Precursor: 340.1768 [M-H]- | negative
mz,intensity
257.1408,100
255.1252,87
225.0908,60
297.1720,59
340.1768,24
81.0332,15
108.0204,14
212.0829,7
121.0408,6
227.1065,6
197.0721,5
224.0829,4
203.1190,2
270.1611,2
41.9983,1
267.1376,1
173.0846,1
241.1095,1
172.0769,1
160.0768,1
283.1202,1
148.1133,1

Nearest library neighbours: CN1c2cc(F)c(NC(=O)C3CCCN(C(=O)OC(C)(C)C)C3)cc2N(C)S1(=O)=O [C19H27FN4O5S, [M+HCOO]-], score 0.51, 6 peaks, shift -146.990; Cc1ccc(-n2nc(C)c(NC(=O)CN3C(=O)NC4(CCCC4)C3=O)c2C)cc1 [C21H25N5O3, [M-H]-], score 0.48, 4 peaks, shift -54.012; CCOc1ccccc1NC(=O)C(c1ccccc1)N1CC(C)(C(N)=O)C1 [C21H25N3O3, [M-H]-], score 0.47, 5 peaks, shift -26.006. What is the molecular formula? C18H23N5O2. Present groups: amide, secondary amine, benzene ring, pyrazole. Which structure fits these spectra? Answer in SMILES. CNCc1c(C)cc(C(=O)Nc2cn[nH]c2C(=O)NC2CC2)cc1C. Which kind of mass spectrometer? Orbitrap ID-X, MSn scans merged into one pseudo-MS2. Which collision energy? merged NCE 20/30/40/45/60.
